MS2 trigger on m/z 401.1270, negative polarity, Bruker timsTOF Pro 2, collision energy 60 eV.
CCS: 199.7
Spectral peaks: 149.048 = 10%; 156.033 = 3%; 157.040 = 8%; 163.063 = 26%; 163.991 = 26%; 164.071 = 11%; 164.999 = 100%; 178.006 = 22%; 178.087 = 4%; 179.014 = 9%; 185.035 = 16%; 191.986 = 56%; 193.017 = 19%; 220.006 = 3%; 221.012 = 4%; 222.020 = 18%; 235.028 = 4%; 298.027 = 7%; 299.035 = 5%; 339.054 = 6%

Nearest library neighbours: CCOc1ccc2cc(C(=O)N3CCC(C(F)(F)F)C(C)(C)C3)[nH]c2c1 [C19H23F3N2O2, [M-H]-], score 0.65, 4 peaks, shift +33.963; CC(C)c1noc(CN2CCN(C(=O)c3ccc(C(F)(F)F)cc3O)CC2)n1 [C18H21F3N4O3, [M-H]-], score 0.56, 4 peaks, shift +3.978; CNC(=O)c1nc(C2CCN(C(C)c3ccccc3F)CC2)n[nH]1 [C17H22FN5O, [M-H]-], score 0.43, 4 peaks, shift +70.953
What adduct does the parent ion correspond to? [M-H]-
Formulas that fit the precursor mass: C21H23ClN2O4 (-0.9 ppm), C15H32ClN2O2PS2 (+2.8 ppm), C15H30O8S2 (-9.8 ppm); 161 CHNOPSFCl formulas within 10 ppm
Which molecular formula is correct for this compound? C21H23ClN2O4
Peak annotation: 235.028 C11H8ClN2O2-, 193.017 C9H6ClN2O-, 191.986 C9H3ClNO2-, 185.035 C10H5N2O2-, 178.087 C10H12NO2-, 178.006 C9H5ClNO-, 164.999 C8H4ClNO-, 163.991 C8H3ClNO-
Functional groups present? amide, methoxy, benzene ring, indole, aryl chloride
Suggested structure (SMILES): O=C(c1c[nH]c2cc(Cl)c(OC)cc12)N(C)Cc1cc(OC)c(OC)cc1C
